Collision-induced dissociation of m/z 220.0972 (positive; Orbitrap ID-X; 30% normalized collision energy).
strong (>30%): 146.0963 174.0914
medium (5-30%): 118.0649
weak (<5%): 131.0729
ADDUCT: [M+H]+
FORMULA: C12H13NO3
PRECURSOR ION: C12H14NO3+
FRAGMENTS: 174.0914 C11H12NO+; 146.0963 C10H12N+; 118.0649 C8H8N+
SMILES: O=C(O)CN1C(=O)CCCc2ccccc21
